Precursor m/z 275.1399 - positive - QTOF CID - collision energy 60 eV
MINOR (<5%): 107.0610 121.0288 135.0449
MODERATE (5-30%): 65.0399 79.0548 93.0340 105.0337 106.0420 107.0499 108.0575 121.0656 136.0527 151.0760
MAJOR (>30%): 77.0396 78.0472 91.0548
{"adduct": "[M+H]+", "formula": "C15H18N2O3", "groups": "alcohol, methoxy, aniline nitrogen, benzene ring, pyridine", "smiles": "COc1cc(CNc2ccc(CO)cn2)cc(OC)c1"}
